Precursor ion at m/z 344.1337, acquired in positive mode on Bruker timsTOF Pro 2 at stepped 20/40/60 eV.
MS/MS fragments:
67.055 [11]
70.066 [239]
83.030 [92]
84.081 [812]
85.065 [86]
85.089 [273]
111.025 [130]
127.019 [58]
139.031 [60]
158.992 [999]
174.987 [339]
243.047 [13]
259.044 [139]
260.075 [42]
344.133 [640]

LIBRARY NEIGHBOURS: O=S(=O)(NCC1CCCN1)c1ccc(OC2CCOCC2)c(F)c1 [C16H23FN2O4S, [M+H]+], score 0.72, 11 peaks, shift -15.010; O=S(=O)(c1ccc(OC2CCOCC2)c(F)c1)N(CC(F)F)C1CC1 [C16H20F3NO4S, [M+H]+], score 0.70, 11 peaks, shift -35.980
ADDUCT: [M+H]+
CANDIDATE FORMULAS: C16H22FNO4S (+3.1 ppm), C12H22FNO9 (-4.2 ppm), C16H17N5O4 (-4.8 ppm), C17H23F2NS2 (+7.1 ppm); 59 CHNOPSFCl formulas within 10 ppm
FORMULA: C16H22FNO4S
SMILES: c1(OC2CCOCC2)ccc(S(=O)(=O)N(CC)C2CC2)cc1F
